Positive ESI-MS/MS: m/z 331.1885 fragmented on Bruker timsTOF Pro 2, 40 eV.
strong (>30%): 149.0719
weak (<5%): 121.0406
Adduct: [M+H]+
Candidate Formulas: C16H22N6O2 (+2.4 ppm), C18H28F2OS (-5.1 ppm), C12H28ClFN4O3 (-6.6 ppm), C13H26N6O2S (-7.8 ppm), C9H27N6O5P (+9.6 ppm); 38 CHNOPSFCl formulas within 10 ppm
Formula: C16H22N6O2
Fragments: 149.0719 C8H9N2O+
Smiles: n1ccn(CC2(O)CCCN(C(=O)c3cnn4c3CCCC4)C2)n1
